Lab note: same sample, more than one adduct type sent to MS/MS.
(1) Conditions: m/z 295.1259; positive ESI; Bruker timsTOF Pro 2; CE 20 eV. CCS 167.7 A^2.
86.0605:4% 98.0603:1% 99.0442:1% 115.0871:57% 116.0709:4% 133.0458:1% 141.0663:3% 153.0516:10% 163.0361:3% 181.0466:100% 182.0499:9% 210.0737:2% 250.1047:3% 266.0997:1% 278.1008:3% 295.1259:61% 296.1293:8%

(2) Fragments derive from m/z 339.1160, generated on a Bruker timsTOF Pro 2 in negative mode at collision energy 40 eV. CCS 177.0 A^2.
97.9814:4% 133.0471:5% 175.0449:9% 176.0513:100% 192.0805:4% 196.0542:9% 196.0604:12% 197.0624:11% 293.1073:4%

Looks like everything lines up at 294.1186 from 295.1259 as [M+H]+; 294.1178 from 339.1160 as [M+HCOO]- neutral.
Q: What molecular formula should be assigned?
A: C15H16F2N2O2
Q: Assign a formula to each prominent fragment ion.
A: from the [M+H]+ precursor, 181.0466 C10H7F2O+, 163.0361 C10H5F2+, 153.0516 C9H7F2+, 115.0871 C5H11N2O+, 86.0605 C4H8NO+
Q: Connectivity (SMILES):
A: CC1(C(N)=O)CN(C(=O)C2CC2c2ccc(F)cc2F)C1
